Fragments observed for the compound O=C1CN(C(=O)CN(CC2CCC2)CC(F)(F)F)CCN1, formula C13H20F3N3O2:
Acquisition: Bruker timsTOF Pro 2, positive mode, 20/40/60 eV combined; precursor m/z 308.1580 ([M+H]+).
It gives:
above 30% of base peak:
101.071 [C4H9N2O+] 112.037 [C3H5F3N+] 180.100 [C8H13F3N+] 240.096 [C8H13F3N3O2+] 308.159 [C13H21F3N3O2+]
5-30%:
92.031 [C3H4F2N+] 183.075 [C6H10F3N2O+] 212.101 [C7H13F3N3O+]
below 5%:
72.045 [C3H6NO+] 195.075 [C7H10F3N2O+] 223.069 [C8H10F3N2O2+]
